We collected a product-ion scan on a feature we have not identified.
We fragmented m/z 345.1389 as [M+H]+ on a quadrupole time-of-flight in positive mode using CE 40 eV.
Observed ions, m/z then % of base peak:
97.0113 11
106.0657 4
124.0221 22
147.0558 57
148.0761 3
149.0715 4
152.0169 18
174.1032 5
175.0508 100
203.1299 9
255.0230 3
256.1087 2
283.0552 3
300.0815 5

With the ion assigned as [M+H]+, the free molecule has mass 345.1389 - 1.0073 = 344.1316.
Mass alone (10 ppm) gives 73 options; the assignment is C17H20N4O2S, error +2.7 ppm, RDBE 10.
Working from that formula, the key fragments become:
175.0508 C9H7N2O2+, loss of C8H14N2S
174.1032 C10H12N3+, loss of C7H9NO2S
152.0169 C7H6NOS+, loss of C10H15N3O
147.0558 C8H7N2O+, loss of C9H14N2OS
124.0221 C6H6NS+, loss of C11H15N3O2
Possible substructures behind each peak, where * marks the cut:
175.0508 *Cc1ccc(C(N)=O)cc1NC(*)=O
152.0169 *C(=O)c1scnc1C1CC1
147.0558 *Cc1ccc(C(N)=O)cc1N*
124.0221 *c1scnc1C1CC1
Our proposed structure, CN(C)Cc1ccc(C(N)=O)cc1NC(=O)c1scnc1C1CC1, matches the formula C17H20N4O2S.
